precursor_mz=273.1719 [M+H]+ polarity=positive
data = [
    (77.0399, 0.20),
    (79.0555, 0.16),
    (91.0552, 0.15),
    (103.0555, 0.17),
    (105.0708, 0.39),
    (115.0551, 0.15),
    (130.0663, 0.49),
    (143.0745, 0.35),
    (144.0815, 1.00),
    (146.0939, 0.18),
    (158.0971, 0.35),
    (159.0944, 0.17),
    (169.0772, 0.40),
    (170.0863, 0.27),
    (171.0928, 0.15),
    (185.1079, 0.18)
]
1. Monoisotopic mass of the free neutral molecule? 272.1637
2. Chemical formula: C15H20N4O
3. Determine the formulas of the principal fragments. 170.0863 C11H10N2+; 169.0772 C11H9N2+; 105.0708 C8H9+
4. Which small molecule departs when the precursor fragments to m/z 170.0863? C4H11N2O
5. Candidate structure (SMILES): Cc1cc(C)cc(-n2nc(NC(C)C(N)=O)cc2C)c1
6. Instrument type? Bruker timsTOF Pro 2
7. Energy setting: 60 eV
8. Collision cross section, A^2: 169.2
